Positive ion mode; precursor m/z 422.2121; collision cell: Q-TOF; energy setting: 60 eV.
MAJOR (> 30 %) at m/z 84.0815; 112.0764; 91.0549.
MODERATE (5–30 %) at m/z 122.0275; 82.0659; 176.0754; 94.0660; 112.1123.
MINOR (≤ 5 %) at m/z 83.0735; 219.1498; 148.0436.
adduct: [M+H]+
formula: C21H31N3O4S
fragments: 176.0754 C7H14NO2S+; 122.0275 C3H8NO2S+; 112.1123 C7H14N+; 112.0764 C6H10NO+; 94.0660 C6H8N+; 91.0549 C7H7+; 84.0815 C5H10N+; 82.0659 C5H8N+
groups: amide, sulfonamide, benzene ring, piperidine
smiles: CCS(=O)(=O)N1CCC(C(=O)N2CCC(C(=O)NCc3ccccc3)CC2)CC1
